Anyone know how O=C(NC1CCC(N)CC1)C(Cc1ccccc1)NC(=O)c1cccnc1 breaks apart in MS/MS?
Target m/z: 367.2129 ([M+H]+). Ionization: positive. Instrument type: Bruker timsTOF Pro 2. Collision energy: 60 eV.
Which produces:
1) 78.0350 ... 0.62 (C5H4N+)
2) 79.0554 ... 0.05 (C6H7+)
3) 81.0712 ... 0.19 (C6H9+)
4) 98.0976 ... 0.08 (C6H12N+)
5) 106.0299 ... 1.00 (C6H4NO+)
6) 120.0815 ... 0.04 (C8H10N+)
7) 134.0484 ... 0.03 (C7H6N2O+)
8) 225.1032 ... 0.04 (C14H13N2O+)
CCS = 194.6
